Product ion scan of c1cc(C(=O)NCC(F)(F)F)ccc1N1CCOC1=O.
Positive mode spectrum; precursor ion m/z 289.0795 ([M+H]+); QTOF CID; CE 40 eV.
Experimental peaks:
106.0102 (100)(C3H2F2NO+) 120.0814 (80) 146.0608 (60) 190.0505 (57)(C10H8NO3+) 164.0711 (55)(C9H10NO2+)
118.0656 (37)(C8H8N+) 91.0546 (36) 117.0576 (30)(C8H7N+) 126.0164 (15)(C3H3F3NO+) 103.0542 (14)(C8H7+)
77.0384 (13)(C6H5+) 79.0544 (10)(C6H7+) 93.0703 (8) 92.0494 (7)(C6H6N+) 94.0658 (3)
269.0733 (2)(C12H11F2N2O3+) 120.0451 (2) 93.0581 (2)
